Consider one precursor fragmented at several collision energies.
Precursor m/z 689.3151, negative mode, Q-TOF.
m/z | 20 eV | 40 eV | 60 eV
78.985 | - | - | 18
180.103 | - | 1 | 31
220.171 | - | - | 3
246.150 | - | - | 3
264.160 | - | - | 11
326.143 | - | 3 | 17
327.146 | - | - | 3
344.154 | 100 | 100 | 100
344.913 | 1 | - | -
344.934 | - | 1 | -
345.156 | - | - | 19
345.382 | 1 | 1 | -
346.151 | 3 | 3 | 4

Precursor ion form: [2M-H]-
Fragment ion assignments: 344.154 C16H26NO5S-; 326.143 C16H24NO4S-; 264.160 C15H22NO3-; 180.103 C10H14NO2-; 78.985 CH3O2S-
What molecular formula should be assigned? C16H27NO5S
Proposed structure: C(=O)(CC1(CC(=O)O)CCCCC1)N1CCCC1CS(C)(=O)=O
